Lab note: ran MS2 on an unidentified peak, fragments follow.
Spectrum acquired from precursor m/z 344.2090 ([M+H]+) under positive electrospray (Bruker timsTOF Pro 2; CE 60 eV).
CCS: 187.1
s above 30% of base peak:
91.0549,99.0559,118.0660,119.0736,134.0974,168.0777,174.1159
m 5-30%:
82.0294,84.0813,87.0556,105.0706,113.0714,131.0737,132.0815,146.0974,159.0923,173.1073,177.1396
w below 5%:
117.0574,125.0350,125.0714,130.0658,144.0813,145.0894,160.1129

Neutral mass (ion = [M+H]+): 344.2090 - 1.0073 = 343.2017 Da.
Filtering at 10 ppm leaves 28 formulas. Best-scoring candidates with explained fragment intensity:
C15H26FN5O3 -0.7 ppm, 95%
C16H30N3O3P -2.2 ppm, 95%
C18H25N5O2 +2.6 ppm, 100%
C15H29N5O2S -7.2 ppm, 95%
With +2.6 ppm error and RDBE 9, C18H25N5O2 fits the fragments better than the alternatives.
Here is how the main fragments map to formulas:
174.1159 C11H14N2+, loss of C7H12N3O2
168.0777 C7H10N3O2+, loss of C11H16N2
146.0974 C10H12N+, loss of C8H14N4O2
134.0974 C9H12N+, loss of C9H14N4O2
119.0736 C8H9N+, loss of C10H17N4O2
118.0660 C8H8N+, loss of C10H18N4O2
99.0559 C4H7N2O+, loss of C14H19N3O
91.0549 C7H7+, loss of C11H19N5O2
82.0294 C4H4NO+, loss of C14H22N4O
Fragment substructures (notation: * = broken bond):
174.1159 *N1CCN(c2cccc(C)c2)CC1
168.0777 *CCNC(=O)NCc1ccon1
99.0559 *NCc1ccon1
91.0549 *c1cccc(C)c1
Identified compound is 1-{2-[4-(3-methylphenyl)piperazin-1-yl]ethyl}-3-[(1,2-oxazol-3-yl)methyl]urea; C18H25N5O2; Cc1cccc(N2CCN(CCNC(=O)NCc3ccon3)CC2)c1
